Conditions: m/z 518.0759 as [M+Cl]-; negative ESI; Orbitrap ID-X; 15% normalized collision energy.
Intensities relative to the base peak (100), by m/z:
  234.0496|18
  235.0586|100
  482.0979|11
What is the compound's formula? C24H19F2N3O4S
Anyone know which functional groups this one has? lactam, thioether, benzene ring, pyridine, morpholine, aryl fluoride
SMILES: O=C1c2c(O)c(=O)ccn2N(C2c3ccccc3SCc3c2ccc(F)c3F)C2COCCN12
Any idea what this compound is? Baloxavir
